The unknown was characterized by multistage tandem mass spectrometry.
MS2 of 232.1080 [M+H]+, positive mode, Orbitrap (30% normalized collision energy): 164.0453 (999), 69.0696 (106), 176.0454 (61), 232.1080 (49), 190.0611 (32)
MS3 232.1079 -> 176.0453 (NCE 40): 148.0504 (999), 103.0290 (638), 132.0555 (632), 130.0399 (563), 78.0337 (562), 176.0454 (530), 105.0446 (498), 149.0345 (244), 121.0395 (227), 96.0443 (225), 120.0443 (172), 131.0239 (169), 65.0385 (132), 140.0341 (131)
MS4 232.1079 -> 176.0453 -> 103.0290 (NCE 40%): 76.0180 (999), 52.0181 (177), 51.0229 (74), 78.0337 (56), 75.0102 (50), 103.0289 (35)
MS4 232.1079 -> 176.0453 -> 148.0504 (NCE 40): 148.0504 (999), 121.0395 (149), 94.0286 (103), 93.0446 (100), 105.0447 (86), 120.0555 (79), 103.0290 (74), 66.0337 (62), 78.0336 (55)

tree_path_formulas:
C12H14N3O2+ -(C4H8)-> C8H6N3O2+ -(C2H3NO2)-> C6H3N2+
C12H14N3O2+ -(C4H8)-> C8H6N3O2+ -(CO)-> C7H6N3O+
Empirical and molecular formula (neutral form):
C12H13N3O2
Putative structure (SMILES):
CC(C1CC1)n1ncc2cc(C(=O)O)cnc21
Name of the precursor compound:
1-(1-cyclopropylethyl)-1H-pyrazolo[3,4-b]pyridine-5-carboxylic acid
